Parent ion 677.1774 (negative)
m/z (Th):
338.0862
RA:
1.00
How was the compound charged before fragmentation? [2M-H]-. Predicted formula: C17H11F2N5O. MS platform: Bruker timsTOF Pro 2. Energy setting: 40 eV. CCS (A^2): 243.6.
